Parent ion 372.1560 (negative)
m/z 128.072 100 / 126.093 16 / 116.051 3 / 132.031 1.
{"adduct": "[M-H]-", "neutral_mass": "373.1638", "formula": "C19H23N3O5", "fragments": "128.072 C6H10NO2-, 126.093 C7H12NO-", "smiles": "COc1ccc(-c2noc(CCCC(=O)N3CCCC(C(=O)O)C3)n2)cc1", "instrument": "Bruker timsTOF Pro 2", "collision_energy": "40 eV", "ccs": "199.7"}
